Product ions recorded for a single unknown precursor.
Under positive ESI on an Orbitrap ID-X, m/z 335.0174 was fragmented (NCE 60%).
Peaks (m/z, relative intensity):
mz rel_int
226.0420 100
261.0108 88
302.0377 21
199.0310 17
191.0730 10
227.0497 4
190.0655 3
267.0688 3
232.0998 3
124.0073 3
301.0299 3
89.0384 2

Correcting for [M+H]+, the parent compound comes out at 335.0174 - 1.0073 = 334.0101 Da.
Within 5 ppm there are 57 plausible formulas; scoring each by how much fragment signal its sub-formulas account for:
C11H9ClF2N4O2S -0.5 ppm, 99%
C16H12Cl2N2S +0.9 ppm, 100%
C6H10Cl2F2N8S +2.1 ppm, 100%
Candidate C16H12Cl2N2S preferred (+0.9 ppm, RDBE 11); candidates such as C6H10Cl2F2N8S achieve the same coverage only with more heteroatom kinds.
Assigned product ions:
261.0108 C14H9Cl2N+, loss of C2H4NS
227.0497 C14H10ClN+, loss of C2H3ClNS
226.0420 C14H9ClN+, loss of C2H4ClNS
191.0730 C14H9N+, loss of C2H4Cl2NS
190.0655 C14H8N+, loss of C2H5Cl2NS
Record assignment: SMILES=CN1C(=S)CN=C(c2ccccc2Cl)c2cc(Cl)ccc21; formula=C16H12Cl2N2S
